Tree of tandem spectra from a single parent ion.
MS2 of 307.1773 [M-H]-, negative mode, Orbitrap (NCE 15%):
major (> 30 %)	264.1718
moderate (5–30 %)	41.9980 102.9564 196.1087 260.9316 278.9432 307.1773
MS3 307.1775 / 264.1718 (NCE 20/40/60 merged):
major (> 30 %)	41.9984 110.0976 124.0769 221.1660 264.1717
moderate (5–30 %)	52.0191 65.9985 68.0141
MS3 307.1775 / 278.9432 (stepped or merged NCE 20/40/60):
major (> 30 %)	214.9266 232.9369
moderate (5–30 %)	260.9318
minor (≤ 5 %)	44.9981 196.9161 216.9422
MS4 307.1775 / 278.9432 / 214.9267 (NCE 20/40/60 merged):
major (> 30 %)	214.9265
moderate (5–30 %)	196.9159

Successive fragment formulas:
C15H23N4O3-, minus CHNO gives C14H22N3O2-
Which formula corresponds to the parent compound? C15H24N4O3. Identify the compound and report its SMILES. CC(C)(C)n1cc(CNC(=O)NCC2CCC2)c(=O)[nH]c1=O.
